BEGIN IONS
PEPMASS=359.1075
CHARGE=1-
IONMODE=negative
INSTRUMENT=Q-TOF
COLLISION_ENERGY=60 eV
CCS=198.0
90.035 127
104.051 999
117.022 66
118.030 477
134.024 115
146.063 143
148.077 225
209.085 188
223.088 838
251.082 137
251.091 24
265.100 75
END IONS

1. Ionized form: [M-H]-
2. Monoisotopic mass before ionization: 360.1144
3. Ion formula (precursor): C18H19N2O4S-
4. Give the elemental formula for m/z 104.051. C7H6N-
5. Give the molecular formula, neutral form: C18H20N2O4S
6. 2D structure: CCS(=O)(=O)c1ccc(NC(=O)c2ccc(CNC(C)=O)cc2)cc1
